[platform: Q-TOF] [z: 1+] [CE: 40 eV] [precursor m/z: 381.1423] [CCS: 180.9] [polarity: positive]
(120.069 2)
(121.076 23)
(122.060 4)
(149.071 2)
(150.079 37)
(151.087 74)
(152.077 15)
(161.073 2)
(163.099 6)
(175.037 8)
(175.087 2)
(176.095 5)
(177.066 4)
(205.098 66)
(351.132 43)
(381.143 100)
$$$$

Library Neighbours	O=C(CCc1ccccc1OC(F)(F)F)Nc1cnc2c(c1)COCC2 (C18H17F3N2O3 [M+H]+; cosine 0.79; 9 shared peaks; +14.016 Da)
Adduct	[M+H]+
Neutral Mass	380.1348
Formula	C19H19F3N2O3
Groups	amide, benzene ring, pyridine, trifluoromethyl
Smiles	CC(Cc1ccc(OC(F)(F)F)cc1)C(=O)Nc1cnc2c(c1)COCC2
